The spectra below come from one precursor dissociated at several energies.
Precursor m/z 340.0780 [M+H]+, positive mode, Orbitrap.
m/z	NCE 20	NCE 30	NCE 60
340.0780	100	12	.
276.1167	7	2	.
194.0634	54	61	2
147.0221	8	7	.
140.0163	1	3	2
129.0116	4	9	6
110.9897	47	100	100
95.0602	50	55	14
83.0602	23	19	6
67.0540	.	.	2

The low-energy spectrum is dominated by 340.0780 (C14H18N3O3S2+), the high-energy spectrum by 110.9897 (C5H3OS+).
1. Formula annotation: C14H17N3O3S2
2. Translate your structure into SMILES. Cn1ccnc1S(=O)(=O)C1CCN(C(=O)c2ccsc2)CC1
